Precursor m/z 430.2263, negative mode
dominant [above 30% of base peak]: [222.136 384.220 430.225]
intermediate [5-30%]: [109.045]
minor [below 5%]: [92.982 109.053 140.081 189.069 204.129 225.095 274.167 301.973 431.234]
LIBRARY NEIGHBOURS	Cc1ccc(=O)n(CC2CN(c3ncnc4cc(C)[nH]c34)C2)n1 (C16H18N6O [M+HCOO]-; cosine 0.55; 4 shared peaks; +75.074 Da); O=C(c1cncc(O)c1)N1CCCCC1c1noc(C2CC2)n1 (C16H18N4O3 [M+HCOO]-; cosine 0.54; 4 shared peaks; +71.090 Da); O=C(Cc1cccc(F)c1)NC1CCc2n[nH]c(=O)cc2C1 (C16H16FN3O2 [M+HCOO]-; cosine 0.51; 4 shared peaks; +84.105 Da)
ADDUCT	[M+HCOO]-
CANDIDATE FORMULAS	C21H28FN5O (+0.8 ppm), C23H31NO4 (+7.2 ppm), C21H33F2NOS (+7.8 ppm), C12H32ClN9O3 (-9.3 ppm); 43 CHNOPSFCl formulas within 10 ppm
FORMULA	C21H28FN5O
PRECURSOR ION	C22H29FN5O3-
NEUTRAL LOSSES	CH2O2 (formic acid from the adduct) to 384.220
GROUPS	urea, benzene ring, piperidine, pyrazole, aryl fluoride
SMILES	Cn1cc(N2CCCC(NC(=O)NC3(Cc4cccc(F)c4)CCC3)C2)cn1
INSTRUMENT	Bruker timsTOF Pro 2
COLLISION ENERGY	20/40/60 eV combined
CCS	207.7
